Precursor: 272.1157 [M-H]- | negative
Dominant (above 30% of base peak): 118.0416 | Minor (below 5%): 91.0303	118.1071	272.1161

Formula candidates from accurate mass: C13H15N5O2 (+1.5 ppm), C8H18F3N5S (-1.9 ppm), C11H20N3O3P (-4.6 ppm), C12H20ClN3O2 (-5.2 ppm), C7H20ClN5O4 (+9.5 ppm); 18 CHNOPSFCl formulas within 10 ppm
Deduce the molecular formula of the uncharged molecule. C13H15N5O2
Assign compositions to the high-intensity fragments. 118.0416 C6H4N3-
Can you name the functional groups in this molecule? amide; lactam; pyridine; imidazole
Structure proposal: c1cc(C(=O)NC2CCC(=O)NC2C)nc2[nH]cnc12
Instrument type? Bruker timsTOF Pro 2
Collision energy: 40 eV
Collision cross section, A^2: 167.9
